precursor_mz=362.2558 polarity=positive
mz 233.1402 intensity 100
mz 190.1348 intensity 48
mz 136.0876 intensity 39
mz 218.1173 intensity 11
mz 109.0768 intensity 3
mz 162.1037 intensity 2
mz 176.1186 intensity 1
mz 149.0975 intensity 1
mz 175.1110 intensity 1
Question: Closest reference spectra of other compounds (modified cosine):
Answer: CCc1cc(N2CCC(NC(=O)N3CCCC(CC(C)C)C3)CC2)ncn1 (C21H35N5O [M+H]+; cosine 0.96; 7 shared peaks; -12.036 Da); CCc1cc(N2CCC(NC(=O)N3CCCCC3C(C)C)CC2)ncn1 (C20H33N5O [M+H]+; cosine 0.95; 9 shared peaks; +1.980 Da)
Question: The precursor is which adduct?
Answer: [M+H]+
Question: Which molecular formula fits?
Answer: C19H31N5O2
Question: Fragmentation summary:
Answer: 233.1402 C12H17N4O+; 190.1348 C11H16N3+; 136.0876 C7H10N3+; 109.0768 C6H9N2+
Question: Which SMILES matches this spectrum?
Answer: CCc1cc(N2CCC(NC(=O)N3CCCCC3CCO)CC2)ncn1
Question: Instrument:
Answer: Bruker timsTOF Pro 2
Question: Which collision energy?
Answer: 60 eV
Question: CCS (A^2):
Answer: 190.0
